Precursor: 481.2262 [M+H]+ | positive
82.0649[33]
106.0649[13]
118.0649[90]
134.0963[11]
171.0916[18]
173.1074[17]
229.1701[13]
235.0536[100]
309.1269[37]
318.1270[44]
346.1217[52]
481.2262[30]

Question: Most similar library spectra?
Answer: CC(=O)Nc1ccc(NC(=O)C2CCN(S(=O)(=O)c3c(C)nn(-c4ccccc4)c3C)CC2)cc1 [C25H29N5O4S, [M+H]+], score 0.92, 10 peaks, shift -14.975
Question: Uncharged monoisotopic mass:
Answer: 480.2195
Question: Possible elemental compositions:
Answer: C26H32N4O3S (-1.2 ppm), C23H34Cl2N6O (+3.8 ppm), C14H35F2N8O4PS (-3.8 ppm); 115 CHNOPSFCl formulas within 5 ppm
Question: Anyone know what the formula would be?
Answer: C26H32N4O3S
Question: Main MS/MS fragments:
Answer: 346.1217 C17H20N3O3S+, 318.1270 C16H20N3O2S+, 309.1269 C15H21N2O3S+, 235.0536 C11H11N2O2S+, 173.1074 C11H13N2+, 171.0916 C11H11N2+, 118.0649 C8H8N+, 82.0649 C5H8N+
Question: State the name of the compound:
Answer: 1-[(3,5-DIMETHYL-1-PHENYL-1H-PYRAZOL-4-YL)SULFONYL]-N-(2,4,6-TRIMETHYLPHENYL)PIPERIDINE-4-CARBOXAMIDE
Question: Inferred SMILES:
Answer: Cc1cc(C)c(NC(=O)C2CCN(S(=O)(=O)c3c(C)nn(-c4ccccc4)c3C)CC2)c(C)c1
Question: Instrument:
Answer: Orbitrap ID-X
Question: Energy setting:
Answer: merged NCE 20/30/60
